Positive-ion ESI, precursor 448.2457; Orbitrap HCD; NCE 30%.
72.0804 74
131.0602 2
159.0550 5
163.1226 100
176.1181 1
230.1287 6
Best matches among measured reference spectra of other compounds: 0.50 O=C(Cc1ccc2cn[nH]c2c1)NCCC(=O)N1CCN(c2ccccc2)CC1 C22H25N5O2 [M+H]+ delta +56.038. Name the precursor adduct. [M+H]+. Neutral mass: 447.2383. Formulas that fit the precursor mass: C24H29N7O2 (+0.3 ppm), C21H38FN3O2S2 (-1.2 ppm), C14H38N7O5PS (-1.9 ppm), C19H37F4N3S2 (+4.3 ppm), C15H36Cl2FN9O (-4.4 ppm); 58 CHNOPSFCl formulas within 5 ppm. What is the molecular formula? C24H29N7O2. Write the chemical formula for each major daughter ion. 230.1287 C13H16N3O+; 163.1226 C10H15N2+; 159.0550 C9H7N2O+; 72.0804 C4H10N+. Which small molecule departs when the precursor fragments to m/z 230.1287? C11H14N4O. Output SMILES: CCCC(NC(=O)Cc1ccc(-n2cnnn2)cc1)C(=O)Nc1cccc(N2CCCC2)c1.
